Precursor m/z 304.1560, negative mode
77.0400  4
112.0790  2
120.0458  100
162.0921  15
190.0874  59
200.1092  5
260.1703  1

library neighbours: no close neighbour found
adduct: [M-H]-
neutral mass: 305.1627
formula: C17H23NO4
smiles: CCCOC1CCCN(C(=O)c2cccc(C(=O)O)c2)CC1
instrument: Bruker timsTOF Pro 2
collision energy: 40 eV
ccs: 177.6
